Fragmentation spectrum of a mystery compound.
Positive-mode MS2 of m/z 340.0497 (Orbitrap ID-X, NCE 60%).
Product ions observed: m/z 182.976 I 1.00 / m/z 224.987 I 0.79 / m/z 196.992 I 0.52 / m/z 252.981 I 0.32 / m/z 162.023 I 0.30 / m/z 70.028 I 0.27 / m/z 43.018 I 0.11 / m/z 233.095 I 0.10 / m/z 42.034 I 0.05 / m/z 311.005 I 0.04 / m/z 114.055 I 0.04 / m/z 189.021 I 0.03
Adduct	[M+H]+
Formula	C16H15Cl2NO3
Smiles	Cc1oc(-c2ccc(Cl)cc2Cl)cc1C(=O)N1CCOCC1
Name	(5-(2,4-dichlorophenyl)-2-methylfuran-3-yl)(morpholino)methanone
